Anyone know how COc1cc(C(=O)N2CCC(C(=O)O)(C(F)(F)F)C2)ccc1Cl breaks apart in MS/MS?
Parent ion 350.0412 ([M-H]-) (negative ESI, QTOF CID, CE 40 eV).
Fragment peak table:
High: m/z 251.0156
Mid: m/z 109.0262 [C4H4F3-], 195.0329, 203.0139, 205.0298, 220.0532 [C12H11ClNO-], 231.0089, 246.0329 [C13H9ClNO2-], 250.0070, 270.0125 [C12H7ClF2NO2-], 272.0286 [C12H9ClF2NO2-]
Low: m/z 98.0404
CCS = 170.3
